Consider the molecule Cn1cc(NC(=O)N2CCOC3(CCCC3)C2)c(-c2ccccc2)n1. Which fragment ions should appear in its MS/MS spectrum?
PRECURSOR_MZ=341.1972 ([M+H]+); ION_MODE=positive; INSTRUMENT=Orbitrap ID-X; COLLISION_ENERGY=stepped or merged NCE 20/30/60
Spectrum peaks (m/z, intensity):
high, above 30% of base peak: 200.0819, 171.0554, 142.1225, 341.1966, 81.0697
mid, 5-30%: 62.0599, 79.0540
